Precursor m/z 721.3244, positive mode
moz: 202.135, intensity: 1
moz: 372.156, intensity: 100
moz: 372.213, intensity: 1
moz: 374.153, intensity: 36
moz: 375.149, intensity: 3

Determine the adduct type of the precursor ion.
[2M+Na]+
What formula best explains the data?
C17H24ClN5O
Give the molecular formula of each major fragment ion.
372.156 C17H24ClN5NaO+
Structure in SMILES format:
Cc1cnn(CC2CCCCN2C(=O)Cn2nc(C)c(Cl)c2C)c1
Instrument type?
Bruker timsTOF Pro 2
Energy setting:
stepped 20/40/60 eV
Collision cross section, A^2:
257.2
